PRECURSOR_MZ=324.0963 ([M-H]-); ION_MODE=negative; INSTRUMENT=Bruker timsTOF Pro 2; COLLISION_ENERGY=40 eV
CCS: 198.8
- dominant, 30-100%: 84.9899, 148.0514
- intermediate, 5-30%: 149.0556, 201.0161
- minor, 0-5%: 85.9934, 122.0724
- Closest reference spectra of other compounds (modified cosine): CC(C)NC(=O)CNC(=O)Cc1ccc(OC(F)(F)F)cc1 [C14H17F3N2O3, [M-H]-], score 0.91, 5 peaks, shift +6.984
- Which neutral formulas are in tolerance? C15H14F3N3O2 (-0.7 ppm), C12H18ClF6N (+1.2 ppm), C11H20ClN3O6 (-1.5 ppm), C8H11F4N9O (+4.0 ppm), C14H19ClF3NO2 (-6.4 ppm); 58 CHNOPSFCl formulas within 10 ppm
- What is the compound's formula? C15H14F3N3O2
- Proposed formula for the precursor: C15H13F3N3O2-
- Proposed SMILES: O=C(Cc1cccc(OC(F)(F)F)c1)Nc1cc(C2CC2)n[nH]1
- Exam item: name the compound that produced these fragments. N-(3-cyclopropyl-1H-pyrazol-5-yl)-2-[3-(trifluoromethoxy)phenyl]acetamide
